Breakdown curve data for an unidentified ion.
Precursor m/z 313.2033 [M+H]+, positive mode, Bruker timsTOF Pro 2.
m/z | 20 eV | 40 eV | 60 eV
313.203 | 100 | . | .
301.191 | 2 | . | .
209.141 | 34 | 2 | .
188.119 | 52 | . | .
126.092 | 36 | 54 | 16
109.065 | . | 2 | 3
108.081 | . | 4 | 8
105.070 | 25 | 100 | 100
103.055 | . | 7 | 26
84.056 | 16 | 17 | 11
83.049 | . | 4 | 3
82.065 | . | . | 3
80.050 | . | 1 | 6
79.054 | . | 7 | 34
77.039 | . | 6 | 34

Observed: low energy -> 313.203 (C18H25N4O+) base peak; high energy -> 105.070 (C8H9+) base peak.
Fragments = 209.141 C10H17N4O+; 188.119 C11H14N3+; 126.092 C7H12NO+; 105.070 C8H9+; 103.055 C8H7+; 84.056 C3H6N3+; 79.054 C6H7+; 77.039 C6H5+
Formula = C18H24N4O
Smiles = CC(c1ccccc1)n1ccc(NC(=O)CC2CCCNC2)n1
